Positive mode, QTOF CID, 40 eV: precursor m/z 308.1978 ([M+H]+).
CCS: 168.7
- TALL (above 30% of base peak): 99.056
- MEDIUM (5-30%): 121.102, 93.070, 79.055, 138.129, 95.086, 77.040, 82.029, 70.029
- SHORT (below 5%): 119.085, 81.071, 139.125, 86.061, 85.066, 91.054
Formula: C16H25N3O3
Smiles: CCOC1CC(NC(=O)NCc2ccon2)C12CCCCC2
